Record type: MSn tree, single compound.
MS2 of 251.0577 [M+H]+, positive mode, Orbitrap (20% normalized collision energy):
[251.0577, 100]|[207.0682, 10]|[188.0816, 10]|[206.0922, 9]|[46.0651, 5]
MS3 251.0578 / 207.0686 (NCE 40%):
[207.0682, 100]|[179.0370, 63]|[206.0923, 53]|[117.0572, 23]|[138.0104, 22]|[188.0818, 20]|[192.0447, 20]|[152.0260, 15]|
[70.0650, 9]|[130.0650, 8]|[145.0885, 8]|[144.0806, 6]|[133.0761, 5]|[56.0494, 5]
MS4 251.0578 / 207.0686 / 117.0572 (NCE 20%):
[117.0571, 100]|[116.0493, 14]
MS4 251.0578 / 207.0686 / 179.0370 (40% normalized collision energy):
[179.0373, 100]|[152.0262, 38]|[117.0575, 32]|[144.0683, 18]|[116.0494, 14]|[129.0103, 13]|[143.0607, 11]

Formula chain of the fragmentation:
C12H12ClN2O2+, minus CO2 gives C11H12ClN2+, minus C2H4 gives C9H8ClN2+
Which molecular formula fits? C12H11ClN2O2. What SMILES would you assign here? CCc1c(C(=O)O)cnn1-c1ccccc1Cl. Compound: 1-(2-chlorophenyl)-5-ethyl-1H-pyrazole-4-carboxylic acid.
